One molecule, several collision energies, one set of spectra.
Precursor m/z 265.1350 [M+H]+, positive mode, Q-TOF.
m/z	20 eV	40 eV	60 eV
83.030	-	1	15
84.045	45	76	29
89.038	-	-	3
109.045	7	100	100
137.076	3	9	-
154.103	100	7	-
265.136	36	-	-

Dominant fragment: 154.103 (C9H13FN+) at low energy, 109.045 (C7H6F+) at high energy.
Fragments: 154.103 C9H13FN+; 109.045 C7H6F+; 84.045 C4H6NO+
Formula: C14H17FN2O2
Smiles: O=C1CCC(C(=O)NCCCc2cccc(F)c2)N1
Name: N-[3-(3-fluorophenyl)propyl]-5-oxopyrrolidine-2-carboxamide
